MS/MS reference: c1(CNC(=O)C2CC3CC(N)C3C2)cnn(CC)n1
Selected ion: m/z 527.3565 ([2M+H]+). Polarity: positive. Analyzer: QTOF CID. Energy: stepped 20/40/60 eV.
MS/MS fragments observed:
m/z	RA
91.055	5
93.071	16
110.072	28
121.065	4
127.099	12
247.156	100
264.183	98
Collision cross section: 233.6
